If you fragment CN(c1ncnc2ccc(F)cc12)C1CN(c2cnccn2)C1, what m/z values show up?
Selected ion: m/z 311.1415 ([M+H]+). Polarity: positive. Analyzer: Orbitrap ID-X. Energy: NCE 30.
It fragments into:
m/z, 相対強度
97.0395, 5
106.0398, 14
107.0602, 3
120.0554, 6
124.0504, 3
132.0556, 3
134.0711, 100
149.0509, 3
163.0665, 54
163.0977, 8
178.0775, 18
202.0776, 3
204.0932, 61
216.0932, 12
311.1415, 41
